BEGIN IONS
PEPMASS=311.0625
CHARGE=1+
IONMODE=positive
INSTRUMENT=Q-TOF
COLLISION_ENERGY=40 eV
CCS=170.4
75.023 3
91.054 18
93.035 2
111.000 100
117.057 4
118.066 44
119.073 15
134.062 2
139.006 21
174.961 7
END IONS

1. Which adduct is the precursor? [M+H]+
2. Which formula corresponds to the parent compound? C14H15ClN2O2S
3. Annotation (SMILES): NC(CNS(=O)(=O)c1ccccc1Cl)c1ccccc1
